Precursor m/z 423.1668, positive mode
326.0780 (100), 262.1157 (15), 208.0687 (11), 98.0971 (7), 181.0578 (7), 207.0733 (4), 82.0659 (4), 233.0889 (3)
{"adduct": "[M+H]+", "formula": "C20H24F2N4O2S", "fragments": "326.0780 C14H14F2N3O2S+; 262.1157 C14H14F2N3+; 98.0971 C6H12N+", "rdbe": "10", "smiles": "Fc1ccc(-c2cnc(C3CCN(S(=O)(=O)N4CC5CCC4C5)CC3)[nH]2)cc1F", "name": "2-({4-[5-(3,4-difluorophenyl)-1H-imidazol-2-yl]piperidin-1-yl}sulfonyl)-2-azabicyclo[2.2.1]heptane", "instrument": "Bruker timsTOF Pro 2", "collision_energy": "40 eV", "ccs": "197.8"}
